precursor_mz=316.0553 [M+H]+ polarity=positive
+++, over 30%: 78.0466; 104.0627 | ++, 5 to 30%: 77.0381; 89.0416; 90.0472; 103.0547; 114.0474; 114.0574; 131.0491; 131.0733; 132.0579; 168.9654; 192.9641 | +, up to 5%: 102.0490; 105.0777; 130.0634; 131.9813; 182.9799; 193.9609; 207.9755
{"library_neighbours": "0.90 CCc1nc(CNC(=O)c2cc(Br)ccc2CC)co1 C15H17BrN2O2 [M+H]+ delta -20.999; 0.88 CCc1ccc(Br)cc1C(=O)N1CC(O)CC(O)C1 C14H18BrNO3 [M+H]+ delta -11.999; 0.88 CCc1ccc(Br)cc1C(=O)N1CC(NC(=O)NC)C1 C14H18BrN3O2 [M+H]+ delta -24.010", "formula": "C13H18BrNO3", "fragments": "192.9641 C9H6Br+, 168.9654 C7H6Br+, 132.0579 C9H8O+, 131.0491 C9H7O+, 114.0474 C9H6+, 104.0627 C8H8+, 103.0547 C8H7+, 77.0381 C6H5+", "rdbe": "5", "smiles": "C(=O)(NC(C)(CO)CO)c1cc(Br)ccc1CC", "name": "5-bromo-N-(1,3-dihydroxy-2-methylpropan-2-yl)-2-ethylbenzamide", "instrument": "Bruker timsTOF Pro 2", "collision_energy": "60 eV", "ccs": "166.1"}
